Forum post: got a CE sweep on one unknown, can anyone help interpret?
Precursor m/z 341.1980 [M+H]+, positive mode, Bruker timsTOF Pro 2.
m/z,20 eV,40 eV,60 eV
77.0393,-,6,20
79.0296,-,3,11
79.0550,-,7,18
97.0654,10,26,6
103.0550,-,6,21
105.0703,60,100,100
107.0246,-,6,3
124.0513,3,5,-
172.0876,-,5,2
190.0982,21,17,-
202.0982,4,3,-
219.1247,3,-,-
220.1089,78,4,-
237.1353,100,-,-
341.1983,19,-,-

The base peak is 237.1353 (C11H17N4O2+) when the collision energy is low and 105.0703 (C8H9+) when it is high.
What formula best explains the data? C19H24N4O2. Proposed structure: CC(NC1(CNC(=O)c2cnccn2)CCOCC1)c1ccccc1.
